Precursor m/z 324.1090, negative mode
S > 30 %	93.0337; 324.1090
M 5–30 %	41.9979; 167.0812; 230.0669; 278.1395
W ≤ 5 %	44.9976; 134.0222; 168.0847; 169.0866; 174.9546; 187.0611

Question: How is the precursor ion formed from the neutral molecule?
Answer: [M-H]-
Question: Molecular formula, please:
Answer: C16H15N5O3
Question: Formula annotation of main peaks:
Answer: 230.0669 C10H8N5O2-; 134.0222 C5H2N4O-; 93.0337 C6H5O-; 41.9979 CNO-
Question: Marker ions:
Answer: 41.9979 = cyanate
Question: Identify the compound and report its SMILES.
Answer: Cn1cnc2c(C(=O)N3CC(Oc4ccccc4)C3)[nH]nc2c1=O
Question: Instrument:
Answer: Orbitrap ID-X
Question: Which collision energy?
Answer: NCE 20/30/60 merged
